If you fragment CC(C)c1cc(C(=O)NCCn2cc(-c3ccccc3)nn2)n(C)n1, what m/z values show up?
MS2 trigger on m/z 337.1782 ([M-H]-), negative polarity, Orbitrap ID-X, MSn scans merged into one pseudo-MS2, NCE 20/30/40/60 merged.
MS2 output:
strong (>30%): 117.046 [C7H5N2-] 144.056 [C8H6N3-]
medium (5-30%): 41.014 89.040 116.051
weak (<5%): 337.178 [C18H21N6O-]
